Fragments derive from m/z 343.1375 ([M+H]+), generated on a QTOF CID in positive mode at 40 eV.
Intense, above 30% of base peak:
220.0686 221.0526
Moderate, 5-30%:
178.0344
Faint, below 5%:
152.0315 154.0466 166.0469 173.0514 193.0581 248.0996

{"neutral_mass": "342.1292", "fragments": "248.0996 C13H12F2N3+, 221.0526 C11H7F2N2O+, 220.0686 C11H8F2N3+, 178.0344 C9H4F2N2+", "formula": "C18H16F2N4O", "rdbe": "12", "smiles": "CCN(C(=O)c1cc(C)n(-c2ccc(F)cc2F)n1)c1cccnc1", "name": "1-(2,4-difluorophenyl)-N-ethyl-5-methyl-N-(pyridin-3-yl)-1H-pyrazole-3-carboxamide"}
